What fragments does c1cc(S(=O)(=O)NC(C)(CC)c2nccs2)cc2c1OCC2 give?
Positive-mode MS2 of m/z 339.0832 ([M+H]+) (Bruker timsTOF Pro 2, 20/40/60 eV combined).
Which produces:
140.054,100 C7H10NS+;125.030,9 C6H7NS+;124.022,2 C6H6NS+;112.022,3 C5H6NS+;99.014,6;98.007,12
Ion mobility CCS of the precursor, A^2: 175.6
